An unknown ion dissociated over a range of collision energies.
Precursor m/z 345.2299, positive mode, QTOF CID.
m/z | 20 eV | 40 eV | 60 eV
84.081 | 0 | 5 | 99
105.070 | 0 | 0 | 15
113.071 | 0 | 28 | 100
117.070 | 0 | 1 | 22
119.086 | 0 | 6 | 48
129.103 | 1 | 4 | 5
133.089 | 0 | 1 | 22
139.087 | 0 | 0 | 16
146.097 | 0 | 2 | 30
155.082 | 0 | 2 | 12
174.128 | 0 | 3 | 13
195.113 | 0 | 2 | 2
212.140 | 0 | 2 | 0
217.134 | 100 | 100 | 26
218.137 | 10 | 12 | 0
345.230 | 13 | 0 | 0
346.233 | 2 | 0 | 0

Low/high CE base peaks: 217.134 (C13H17N2O+) / 113.071 (C5H9N2O+).
{"adduct": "[M+H]+", "fragments": "217.134 C13H17N2O+, 174.128 C12H16N+, 155.082 C7H11N2O2+, 146.097 C10H12N+, 139.087 C7H11N2O+, 133.089 C9H11N+, 119.086 C9H11+, 117.070 C9H9+", "formula": "C19H28N4O2", "smiles": "O=C(NCCCN1CCc2ccccc2C1)NC1CCCCNC1=O"}
